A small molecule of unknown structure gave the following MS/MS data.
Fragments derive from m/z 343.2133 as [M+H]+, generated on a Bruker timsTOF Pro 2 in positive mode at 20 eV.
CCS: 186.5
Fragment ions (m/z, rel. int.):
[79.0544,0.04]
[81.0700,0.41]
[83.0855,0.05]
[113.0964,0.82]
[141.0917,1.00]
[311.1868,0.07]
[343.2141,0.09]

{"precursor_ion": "C19H27N4O2+", "fragments": "141.0917 C8H13O2+, 113.0964 C7H13O+, 81.0700 C6H9+", "formula": "C19H26N4O2", "rdbe": "9", "groups": "amide; methoxy; nitrile; pyridine; piperidine", "smiles": "COCCC1(C(=O)N2CCC(Nc3ccc(C#N)cn3)CC2)CCC1", "name": "6-({1-[1-(2-methoxyethyl)cyclobutanecarbonyl]piperidin-4-yl}amino)pyridine-3-carbonitrile"}
